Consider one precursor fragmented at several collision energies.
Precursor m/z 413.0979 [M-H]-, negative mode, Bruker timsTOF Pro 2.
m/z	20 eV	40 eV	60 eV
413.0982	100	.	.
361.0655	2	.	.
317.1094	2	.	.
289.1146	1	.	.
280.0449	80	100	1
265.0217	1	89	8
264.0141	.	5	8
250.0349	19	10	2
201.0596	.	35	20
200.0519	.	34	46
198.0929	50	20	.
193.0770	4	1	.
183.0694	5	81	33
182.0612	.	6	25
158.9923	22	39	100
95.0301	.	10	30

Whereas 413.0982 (C21H18FN2O4S-) is the most intense fragment under gentle conditions, 158.9923 (C6H4FO2S-) prevails under harsh ones.
1. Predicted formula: C21H19FN2O4S
2. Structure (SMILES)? Fc1ccc(S(=O)(=O)N(CC(=O)Nc2ccccc2)c2ccccc2OC)cc1
3. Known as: 2-[N-(2-methoxyphenyl)-4-fluorobenzenesulfonamido]-N-phenylacetamide
